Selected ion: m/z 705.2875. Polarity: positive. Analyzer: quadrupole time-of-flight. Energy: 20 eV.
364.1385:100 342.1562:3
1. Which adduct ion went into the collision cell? [2M+Na]+
2. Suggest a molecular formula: C17H19N5O3
3. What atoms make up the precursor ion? C34H38N10NaO6+
